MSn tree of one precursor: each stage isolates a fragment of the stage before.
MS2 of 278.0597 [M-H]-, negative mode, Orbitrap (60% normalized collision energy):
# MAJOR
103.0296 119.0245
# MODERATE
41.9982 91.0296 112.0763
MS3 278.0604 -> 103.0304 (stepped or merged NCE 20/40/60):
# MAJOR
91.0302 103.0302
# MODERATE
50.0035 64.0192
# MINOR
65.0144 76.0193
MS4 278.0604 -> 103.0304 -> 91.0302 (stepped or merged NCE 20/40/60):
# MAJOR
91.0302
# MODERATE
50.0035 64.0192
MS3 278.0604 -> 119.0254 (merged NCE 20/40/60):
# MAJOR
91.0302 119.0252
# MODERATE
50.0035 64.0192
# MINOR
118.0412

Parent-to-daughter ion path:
C12H12N3O3S- -(C6H9NO3S)-> C6H3N2- -(C)-> C5H3N2-
Molecular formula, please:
C12H13N3O3S
Write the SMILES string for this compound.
N#Cc1cncc(S(=O)(=O)NC(=O)C2CCCC2)c1
